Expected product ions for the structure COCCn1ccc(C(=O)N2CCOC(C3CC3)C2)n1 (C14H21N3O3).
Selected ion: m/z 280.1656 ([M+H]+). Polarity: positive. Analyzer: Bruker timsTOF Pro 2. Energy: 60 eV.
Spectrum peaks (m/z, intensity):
"m/z","I(rel) [%]","Annotation"
"93.0459","8","C5H5N2+"
"94.0406","2","C4H4N3+"
"95.0248","100","C4H3N2O+"
"109.0405","9","C5H5N2O+"
"121.0405","10","C6H5N2O+"
"153.0665","18","C7H9N2O2+"
CCS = 166.6
